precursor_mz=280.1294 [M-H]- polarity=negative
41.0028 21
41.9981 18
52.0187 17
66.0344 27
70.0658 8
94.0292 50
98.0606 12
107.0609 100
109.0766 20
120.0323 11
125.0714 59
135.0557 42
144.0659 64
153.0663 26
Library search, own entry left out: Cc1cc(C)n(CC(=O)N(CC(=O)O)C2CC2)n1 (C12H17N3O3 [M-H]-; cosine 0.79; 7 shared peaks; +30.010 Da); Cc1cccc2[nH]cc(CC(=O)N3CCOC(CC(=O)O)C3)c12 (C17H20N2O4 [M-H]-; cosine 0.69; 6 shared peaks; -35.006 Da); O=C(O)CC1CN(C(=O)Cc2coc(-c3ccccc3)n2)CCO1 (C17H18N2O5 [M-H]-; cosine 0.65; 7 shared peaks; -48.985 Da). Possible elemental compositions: C8H20ClN7O2 (-0.1 ppm), C14H20FN3S (+1.7 ppm), C11H21F2N3OS (-2.4 ppm), C13H19N3O4 (-3.1 ppm), C12H22F2NO2P (+3.8 ppm); 7 CHNOPSFCl formulas within 5 ppm. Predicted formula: C13H19N3O4. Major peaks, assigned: 144.0659 C6H10NO3-, 135.0557 C7H7N2O-, 125.0714 C6H9N2O-, 107.0609 C6H7N2-, 94.0292 C5H4NO-. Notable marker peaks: 41.9981 = cyanate. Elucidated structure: Cc1n[nH]c(C)c1CC(=O)N1CCOC(CC(=O)O)C1. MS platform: Orbitrap ID-X. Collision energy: 60% (normalized).
